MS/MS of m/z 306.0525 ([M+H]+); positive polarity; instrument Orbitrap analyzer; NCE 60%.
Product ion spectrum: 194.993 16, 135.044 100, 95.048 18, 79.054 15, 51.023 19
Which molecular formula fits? C15H12ClNO4
Functional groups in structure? carboxylic acid, aniline nitrogen, benzene ring, aryl chloride
Propose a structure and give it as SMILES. O=C(O)c1cc(NCc2ccc3c(c2)OCO3)ccc1Cl
